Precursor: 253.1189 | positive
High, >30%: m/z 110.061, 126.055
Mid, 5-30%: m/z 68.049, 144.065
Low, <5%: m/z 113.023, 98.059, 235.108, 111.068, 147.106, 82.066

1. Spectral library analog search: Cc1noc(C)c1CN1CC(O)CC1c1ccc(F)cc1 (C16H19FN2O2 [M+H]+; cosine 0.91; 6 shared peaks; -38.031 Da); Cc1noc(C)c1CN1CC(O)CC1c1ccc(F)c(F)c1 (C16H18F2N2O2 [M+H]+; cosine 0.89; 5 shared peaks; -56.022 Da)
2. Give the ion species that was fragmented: [M+H]+
3. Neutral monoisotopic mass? 252.1110
4. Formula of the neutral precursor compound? C12H16N2O4
5. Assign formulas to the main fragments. 144.065 C6H10NO3+, 126.055 C6H8NO2+, 113.023 C5H5O3+, 110.061 C6H8NO+, 68.049 C4H6N+
6. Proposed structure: Cc1noc(C)c1CN(C)C(=O)C1CC1C(=O)O
7. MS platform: Bruker timsTOF Pro 2
8. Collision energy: 20 eV
9. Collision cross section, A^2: 155.8
